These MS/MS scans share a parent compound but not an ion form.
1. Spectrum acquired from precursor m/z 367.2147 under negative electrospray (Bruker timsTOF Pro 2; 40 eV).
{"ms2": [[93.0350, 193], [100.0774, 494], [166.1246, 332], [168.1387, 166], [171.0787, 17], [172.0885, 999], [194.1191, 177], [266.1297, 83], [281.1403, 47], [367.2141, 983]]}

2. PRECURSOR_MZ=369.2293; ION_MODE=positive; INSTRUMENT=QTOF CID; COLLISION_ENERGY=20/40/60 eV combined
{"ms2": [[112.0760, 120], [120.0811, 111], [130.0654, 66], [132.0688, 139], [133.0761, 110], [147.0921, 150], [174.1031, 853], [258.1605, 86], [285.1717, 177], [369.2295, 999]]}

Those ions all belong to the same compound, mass 368.2220 from 367.2147 as [M-H]-, 368.2220 from 369.2293 as [M+H]+.
1. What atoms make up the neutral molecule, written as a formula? C21H28N4O2
2. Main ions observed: from the [M+H]+ precursor, 285.1717 C16H21N4O+, 174.1031 C10H12N3+, 147.0921 C9H11N2+, 120.0811 C8H10N+, 112.0760 C6H10NO+
3. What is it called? 1-(2,2-dimethylpropanoyl)-N-[1-(2-methylphenyl)-1H-pyrazol-5-yl]piperidine-4-carboxamide
4. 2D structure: Cc1ccccc1-n1nccc1NC(=O)C1CCN(C(=O)C(C)(C)C)CC1
